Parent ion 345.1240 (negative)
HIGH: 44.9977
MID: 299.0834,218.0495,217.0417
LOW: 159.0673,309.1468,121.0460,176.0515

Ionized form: [M+Cl]-
MolecularFormula: C16H18N6O
MS2 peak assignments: 159.0673 C8H7N4-
Proposed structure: Cc1ccc(=O)n(CC2CN(c3ncnc4cc(C)[nH]c34)C2)n1
MS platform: Orbitrap ID-X, MSn scans merged into one pseudo-MS2
Collision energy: stepped or merged NCE 15/20/40/60
